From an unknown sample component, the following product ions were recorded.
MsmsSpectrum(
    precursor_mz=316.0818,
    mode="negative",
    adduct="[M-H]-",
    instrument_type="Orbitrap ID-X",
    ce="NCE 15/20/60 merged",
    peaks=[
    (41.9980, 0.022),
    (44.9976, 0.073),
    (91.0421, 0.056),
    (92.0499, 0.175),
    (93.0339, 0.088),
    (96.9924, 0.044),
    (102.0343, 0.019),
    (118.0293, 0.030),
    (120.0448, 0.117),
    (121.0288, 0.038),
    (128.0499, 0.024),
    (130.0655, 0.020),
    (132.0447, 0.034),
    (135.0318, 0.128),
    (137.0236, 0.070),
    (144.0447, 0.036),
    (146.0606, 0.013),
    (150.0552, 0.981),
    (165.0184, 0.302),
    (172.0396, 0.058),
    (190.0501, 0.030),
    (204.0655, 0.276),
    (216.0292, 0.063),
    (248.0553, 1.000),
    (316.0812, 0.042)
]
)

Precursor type [M-H]-; M(neutral) = 316.0818 + 1.0073 = 317.0891 Da.
27 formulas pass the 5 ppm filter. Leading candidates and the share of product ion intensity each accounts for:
C10H16N5O5P +0.5 ppm, 100%
C14H17F2NO3S -2.0 ppm, 100%
C9H12FN7O5 +2.1 ppm, 100%
C16H15NO6 -2.7 ppm, 100%
Rather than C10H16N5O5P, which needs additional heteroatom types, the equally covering C16H15NO6 is selected (-2.7 ppm, RDBE 10).
Fragment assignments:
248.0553 C12H10NO5-, loss of C4H4O
204.0655 C11H10NO3-, loss of C5H4O3
165.0184 C8H5O4-, loss of C8H9NO2
150.0552 C8H8NO2-, loss of C8H6O4
92.0499 C6H6N-, loss of C10H8O6
In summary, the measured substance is COC(=O)c1ccccc1NC(=O)C1C2C=CC(O2)C1C(=O)O, of composition C16H15NO6.
